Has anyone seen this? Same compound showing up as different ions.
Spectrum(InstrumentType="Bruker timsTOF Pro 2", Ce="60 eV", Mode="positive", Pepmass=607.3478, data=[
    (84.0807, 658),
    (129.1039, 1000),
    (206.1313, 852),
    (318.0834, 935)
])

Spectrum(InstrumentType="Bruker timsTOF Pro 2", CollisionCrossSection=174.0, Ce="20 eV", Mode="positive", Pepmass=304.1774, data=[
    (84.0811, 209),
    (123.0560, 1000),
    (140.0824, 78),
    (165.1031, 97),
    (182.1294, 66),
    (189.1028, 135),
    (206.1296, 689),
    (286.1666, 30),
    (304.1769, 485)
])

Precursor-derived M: 303.1703 from 607.3478 as [2M+H]+, 303.1701 from 304.1774 as [M+H]+.
Formula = C15H21N5O2
Fragments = from the [M+H]+ precursor, 206.1296 C11H16N3O+; 189.1028 C11H13N2O+; 165.1031 C9H13N2O+; 123.0560 C6H7N2O+; 84.0811 C5H10N+
Smiles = Cc1[nH]nc(C(=O)NC2CCCC2Oc2cnn(C)c2)c1C
